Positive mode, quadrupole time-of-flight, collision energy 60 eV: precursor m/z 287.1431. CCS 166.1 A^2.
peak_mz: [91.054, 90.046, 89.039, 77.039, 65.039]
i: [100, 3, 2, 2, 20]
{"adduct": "[M+H]+", "formula": "C13H22N2O3S", "smiles": "CCN(CCO)Cc1cccc(S(=O)(=O)N(C)C)c1"}
